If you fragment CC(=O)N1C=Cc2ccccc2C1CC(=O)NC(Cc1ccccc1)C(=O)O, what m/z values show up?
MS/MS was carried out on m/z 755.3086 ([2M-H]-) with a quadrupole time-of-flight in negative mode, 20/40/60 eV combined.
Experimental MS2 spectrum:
164.071	11	C9H10NO2-
377.150	100	C22H21N2O4-
Collision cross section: 266.6
